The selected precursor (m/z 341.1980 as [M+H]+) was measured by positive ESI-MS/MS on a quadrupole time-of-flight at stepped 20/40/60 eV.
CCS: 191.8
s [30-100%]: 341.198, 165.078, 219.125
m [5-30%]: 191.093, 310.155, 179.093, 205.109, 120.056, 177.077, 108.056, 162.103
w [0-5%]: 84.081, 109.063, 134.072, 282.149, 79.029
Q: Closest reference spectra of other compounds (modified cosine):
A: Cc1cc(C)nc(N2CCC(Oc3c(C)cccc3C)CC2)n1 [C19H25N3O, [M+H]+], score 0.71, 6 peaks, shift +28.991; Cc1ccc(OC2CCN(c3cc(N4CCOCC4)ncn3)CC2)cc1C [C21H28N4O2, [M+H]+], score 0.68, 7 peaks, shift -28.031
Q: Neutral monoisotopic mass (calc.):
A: 340.1899
Q: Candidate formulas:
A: C14H27F3N4S (-0.4 ppm), C16H25FN4O3 (-1.0 ppm), C19H24N4O2 (+2.3 ppm), C14H25ClN8 (+4.9 ppm), C14H24F4N4O (+6.2 ppm); 37 CHNOPSFCl formulas within 10 ppm
Q: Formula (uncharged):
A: C19H24N4O2
Q: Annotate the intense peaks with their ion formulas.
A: 219.125 C11H15N4O+; 191.093 C9H11N4O+; 165.078 C7H9N4O+
Q: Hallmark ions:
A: 84.081 = tetrahydropyridinium (piperidine type)
Q: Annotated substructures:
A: amide, benzene ring, piperidine
Q: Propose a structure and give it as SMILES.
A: Cc1ccc(C)cc1OC1CCN(c2ccc(C(=O)NC)nn2)CC1
